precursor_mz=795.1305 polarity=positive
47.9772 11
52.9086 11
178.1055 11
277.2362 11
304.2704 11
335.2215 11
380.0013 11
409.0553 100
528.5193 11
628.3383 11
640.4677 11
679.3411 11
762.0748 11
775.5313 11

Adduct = [2M+Na]+
Formula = C19H16Cl2N4O
Precursor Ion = C38H32Cl4N8NaO2+
Smiles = Cc1cnc(C(=O)N(Cc2ccc(Cl)c(Cl)c2)Cc2ccccn2)cn1
Instrument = Bruker timsTOF Pro 2
Collision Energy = 60 eV
Ccs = 266.8
